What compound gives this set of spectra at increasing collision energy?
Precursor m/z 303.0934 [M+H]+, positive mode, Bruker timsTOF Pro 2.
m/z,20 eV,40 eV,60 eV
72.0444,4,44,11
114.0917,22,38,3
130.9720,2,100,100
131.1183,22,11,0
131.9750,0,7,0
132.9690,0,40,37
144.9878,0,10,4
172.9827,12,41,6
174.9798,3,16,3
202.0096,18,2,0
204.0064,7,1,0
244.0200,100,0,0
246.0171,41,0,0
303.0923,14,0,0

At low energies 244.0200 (C10H11ClNO2S+) dominates the spectrum; 130.9720 (C5H4ClS+) does so at high energies.
fragments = 244.0200 C10H11ClNO2S+, 202.0096 C8H9ClNOS+, 172.9827 C7H6ClOS+, 131.1183 C6H15N2O+, 130.9720 C5H4ClS+, 114.0917 C6H12NO+, 72.0444 C3H6NO+
formula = C13H19ClN2O2S
smiles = N(CCC(=O)NC(C)C)C(=O)CCc1cc(Cl)cs1
